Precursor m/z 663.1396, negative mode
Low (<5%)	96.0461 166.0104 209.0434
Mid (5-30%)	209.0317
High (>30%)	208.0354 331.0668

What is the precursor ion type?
[2M-H]-
Identify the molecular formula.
C15H13FN4O2S
Which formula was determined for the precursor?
C30H25F2N8O4S2-
Which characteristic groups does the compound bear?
urea, benzene ring, furan, aryl fluoride
Assigned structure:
O=C(NCc1ccco1)Nc1nnc(Cc2ccc(F)cc2)s1
Instrument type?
Bruker timsTOF Pro 2
Which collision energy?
40 eV
CCS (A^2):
264.1
